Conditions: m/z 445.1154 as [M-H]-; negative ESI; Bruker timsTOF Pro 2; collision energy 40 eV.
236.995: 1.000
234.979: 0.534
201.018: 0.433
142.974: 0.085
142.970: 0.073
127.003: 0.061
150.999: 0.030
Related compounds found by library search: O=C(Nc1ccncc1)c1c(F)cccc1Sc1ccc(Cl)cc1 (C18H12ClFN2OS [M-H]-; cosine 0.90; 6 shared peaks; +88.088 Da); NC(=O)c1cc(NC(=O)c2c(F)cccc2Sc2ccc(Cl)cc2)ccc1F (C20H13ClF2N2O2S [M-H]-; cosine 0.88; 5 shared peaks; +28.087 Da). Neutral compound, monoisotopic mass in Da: 446.1231. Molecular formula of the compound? C23H24ClFN2O2S. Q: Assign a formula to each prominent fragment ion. 236.995 C12H7ClFS-; 234.979 C12H5ClFS-; 201.018 C12H6FS-; 127.003 C6H4FS-. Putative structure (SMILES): c1(Cl)ccc(Sc2cccc(F)c2C(=O)NC2CCC(N3CCCC3=O)CC2)cc1.
